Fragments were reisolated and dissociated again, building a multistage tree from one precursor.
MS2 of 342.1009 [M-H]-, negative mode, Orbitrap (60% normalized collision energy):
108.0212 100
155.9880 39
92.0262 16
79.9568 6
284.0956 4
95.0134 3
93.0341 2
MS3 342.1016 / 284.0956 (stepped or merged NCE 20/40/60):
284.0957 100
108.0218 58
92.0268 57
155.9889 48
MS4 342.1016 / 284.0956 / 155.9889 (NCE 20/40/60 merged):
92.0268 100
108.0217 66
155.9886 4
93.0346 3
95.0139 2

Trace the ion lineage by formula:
C15H20NO6S-, minus C2H2O2 gives C13H18NO4S-, minus C7H14NO gives C6H4O3S-
formula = C15H21NO6S
smiles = CN(CC1CCOCC1)S(=O)(=O)c1ccc(OCC(=O)O)cc1
